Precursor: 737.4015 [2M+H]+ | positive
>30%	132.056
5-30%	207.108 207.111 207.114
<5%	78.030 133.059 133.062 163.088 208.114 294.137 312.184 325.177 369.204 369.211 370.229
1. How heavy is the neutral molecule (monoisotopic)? 368.1961
2. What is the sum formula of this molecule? C19H24N6O2
3. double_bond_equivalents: 11
4. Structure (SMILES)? CCn1nc(C(=O)N(C)Cc2nnc3ccccn23)c2c1C(C)OC(C)C2
5. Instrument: Bruker timsTOF Pro 2
6. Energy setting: 60 eV
7. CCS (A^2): 278.0
